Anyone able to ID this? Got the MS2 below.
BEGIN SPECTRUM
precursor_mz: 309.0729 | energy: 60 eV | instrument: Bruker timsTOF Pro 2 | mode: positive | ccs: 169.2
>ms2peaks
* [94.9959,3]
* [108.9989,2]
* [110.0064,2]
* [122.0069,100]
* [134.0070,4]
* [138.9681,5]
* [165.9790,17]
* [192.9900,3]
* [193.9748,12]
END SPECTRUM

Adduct [M+H]+ -> M = 309.0729 - 1.0073 = 308.0656 Da
Neutral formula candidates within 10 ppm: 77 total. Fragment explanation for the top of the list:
C12H10F2N6S +0.2 ppm, 75%
C14H16N2O2S2 +1.0 ppm, 100%
C9H17ClN6S2 +3.8 ppm, 84%
C11H14F2N2O4S +4.5 ppm, 89%
m/z 193.9748: C8H4NOS2+ (C14H16N2O2S2); unassigned (C11H14F2N2O4S).
The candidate C14H16N2O2S2 wins on explained fragment intensity; error +1.0 ppm, RDBE 8.
Fragment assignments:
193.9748 C8H4NOS2+, loss of C6H13NO
192.9900 C8H5N2S2+, loss of C6H12O2
165.9790 C7H4NS2+, loss of C7H13NO2
Annotation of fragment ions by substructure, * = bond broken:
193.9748 *C(=O)c1csc(-c2cccs2)n1
165.9790 *c1csc(-c2cccs2)n1
Conclusion: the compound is O=C(c1csc(-c2cccs2)n1)N1CCOC(C)(C)C1, formula C14H16N2O2S2.
